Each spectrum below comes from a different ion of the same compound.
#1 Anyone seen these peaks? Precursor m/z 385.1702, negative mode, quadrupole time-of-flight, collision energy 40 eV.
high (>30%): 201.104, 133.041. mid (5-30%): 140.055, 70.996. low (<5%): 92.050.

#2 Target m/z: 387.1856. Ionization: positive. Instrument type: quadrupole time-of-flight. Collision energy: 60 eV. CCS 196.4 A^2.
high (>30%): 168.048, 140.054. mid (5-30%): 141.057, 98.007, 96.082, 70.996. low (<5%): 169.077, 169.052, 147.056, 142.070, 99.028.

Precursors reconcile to 386.1775 from 385.1702 as [M-H]-, 386.1783 from 387.1856 as [M+H]+.
Formula	C20H26N4O2S
Fragments	from the [M+H]+ precursor, 168.048 C8H10NOS+; 140.054 C7H10NS+; 98.007 C4H4NS+; 96.082 C6H10N+
Name	1-{2-[4-methyl-2-(propan-2-yl)-1,3-thiazole-5-amido]phenyl}piperidine-4-carboxamide
Smiles	Cc1nc(C(C)C)sc1C(=O)Nc1ccccc1N1CCC(C(N)=O)CC1
